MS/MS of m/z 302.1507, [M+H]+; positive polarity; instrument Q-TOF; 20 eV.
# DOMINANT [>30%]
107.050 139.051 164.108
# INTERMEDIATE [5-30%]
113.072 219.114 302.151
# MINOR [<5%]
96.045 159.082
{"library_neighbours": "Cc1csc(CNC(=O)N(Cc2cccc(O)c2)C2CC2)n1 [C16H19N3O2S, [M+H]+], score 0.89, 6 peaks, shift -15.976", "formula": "C16H19N3O3", "fragments": "164.108 C10H14NO+; 139.051 C6H7N2O2+; 113.072 C5H9N2O+; 107.050 C7H7O+", "smiles": "c1ccc(CN(C(=O)Nc2nc(C)c(C)o2)C2CC2)cc1O"}
